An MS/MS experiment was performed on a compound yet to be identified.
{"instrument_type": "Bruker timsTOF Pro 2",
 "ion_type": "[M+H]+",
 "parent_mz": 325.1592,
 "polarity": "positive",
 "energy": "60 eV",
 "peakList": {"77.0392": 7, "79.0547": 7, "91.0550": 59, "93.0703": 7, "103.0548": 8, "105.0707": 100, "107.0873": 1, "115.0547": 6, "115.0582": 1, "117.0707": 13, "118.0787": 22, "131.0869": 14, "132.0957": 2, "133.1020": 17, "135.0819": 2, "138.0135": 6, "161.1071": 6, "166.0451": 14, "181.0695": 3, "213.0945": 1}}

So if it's [M+H]+, the molecule itself is 325.1592 - 1.0073 = 324.1519 Da.
With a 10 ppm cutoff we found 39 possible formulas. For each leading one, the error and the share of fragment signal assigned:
C14H18F2N6O +2.8 ppm, 100%
C16H24N2O3S +3.6 ppm, 100%
C14H21FN6S -4.1 ppm, 99%
C18H22F2O3 -5.5 ppm, 97%
C13H20N6O4 -8.3 ppm, 97%
Coverage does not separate C16H24N2O3S from C14H18F2N6O; the formula is C16H24N2O3S (+3.6 ppm, RDBE 6).
Working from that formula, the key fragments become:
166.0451 C9H10OS+, loss of C7H15N2O2
138.0135 C7H6OS+, loss of C9H19N2O2
133.1020 C10H13+, loss of C6H12N2O3S
131.0869 C10H11+, loss of C6H14N2O3S
118.0787 C9H10+, loss of C7H15N2O3S
117.0707 C9H9+, loss of C7H16N2O3S
115.0547 C9H7+, loss of C7H18N2O3S
79.0547 C6H7+, loss of C10H18N2O3S
77.0392 C6H5+, loss of C10H20N2O3S; phenyl
Substructure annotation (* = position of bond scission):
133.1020 *c1ccc(C(C)(C)C)cc1
131.0869 *c1ccc(C(C)(C)C)cc1
79.0547 *c1ccc(*)cc1
77.0392 *c1ccc(*)cc1
The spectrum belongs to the C16H24N2O3S compound C=CCNC(=O)NCCS(=O)(=O)c1ccc(C(C)(C)C)cc1.
